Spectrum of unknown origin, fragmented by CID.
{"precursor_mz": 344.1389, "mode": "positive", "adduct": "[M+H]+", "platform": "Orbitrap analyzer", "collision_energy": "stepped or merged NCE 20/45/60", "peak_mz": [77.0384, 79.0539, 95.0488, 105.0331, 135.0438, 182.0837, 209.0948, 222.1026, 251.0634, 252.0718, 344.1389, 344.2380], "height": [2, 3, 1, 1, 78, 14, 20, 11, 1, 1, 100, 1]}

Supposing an [M+H]+ ion, M works out to 344.1389 - 1.0073 = 343.1316 Da.
Neutral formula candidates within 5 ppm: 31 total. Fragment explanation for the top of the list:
C11H15F2N9O2 -0.2 ppm, 99%
C21H17N3O2 -1.3 ppm, 99%
C12H19FN7O2P -1.6 ppm, 99%
C18H18FN3O3 -4.7 ppm, 99%
Result: C21H17N3O2 (-1.3 ppm, RDBE 15). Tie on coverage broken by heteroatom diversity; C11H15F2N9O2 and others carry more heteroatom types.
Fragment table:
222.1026 C14H12N3+, loss of C7H6O2
209.0948 C13H11N3+, loss of C8H7O2
135.0438 C8H7O2+, loss of C13H11N3; methylenedioxybenzyl or methoxybenzoyl
79.0539 C6H7+, loss of C15H11N3O2
The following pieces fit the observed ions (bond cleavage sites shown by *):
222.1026 *CNc1cccc(-c2nc3ccccc3[nH]2)c1
209.0948 *Nc1cccc(-c2nc3ccccc3[nH]2)c1
135.0438 *Cc1ccc2c(c1)OCO2
79.0539 *c1cccc(*)c1
The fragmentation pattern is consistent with c1cc(NCc2ccc3c(c2)OCO3)cc(-c2nc3ccccc3[nH]2)c1, formula C21H17N3O2.
